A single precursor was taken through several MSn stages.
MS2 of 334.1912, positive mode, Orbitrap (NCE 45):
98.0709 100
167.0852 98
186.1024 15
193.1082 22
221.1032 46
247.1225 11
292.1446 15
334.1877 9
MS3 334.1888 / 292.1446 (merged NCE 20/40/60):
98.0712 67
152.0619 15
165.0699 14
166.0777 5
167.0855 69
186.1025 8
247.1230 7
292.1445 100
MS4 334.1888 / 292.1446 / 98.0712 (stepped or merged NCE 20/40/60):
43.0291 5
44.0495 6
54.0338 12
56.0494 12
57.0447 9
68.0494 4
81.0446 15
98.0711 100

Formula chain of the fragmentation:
C21H24N3O+, minus C3H6 gives C18H18N3O+, minus C14H10O gives C4H8N3+
{"adduct": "[M+H]+", "formula": "C21H23N3O", "smiles": "Cc1cc(NC(=O)C(c2ccccc2)c2ccccc2)n(C(C)C)n1"}
